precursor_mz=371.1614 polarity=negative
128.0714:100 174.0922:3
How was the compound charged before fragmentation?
[M-H]-
Possible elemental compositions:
C20H24N2O5 (+0.4 ppm), C13H27ClF2N6S (+3.3 ppm), C20H25ClN4O (-8.1 ppm); 83 CHNOPSFCl formulas within 10 ppm
Formula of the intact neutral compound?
C20H24N2O5
Q: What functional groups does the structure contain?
carboxylic acid; amide; benzene ring; piperidine
Top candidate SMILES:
Cc1noc(C)c1COc1ccc(CC(=O)N2CCCCC2C(=O)O)cc1
Which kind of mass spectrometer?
Bruker timsTOF Pro 2
CE:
40 eV
CCS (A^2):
199.2
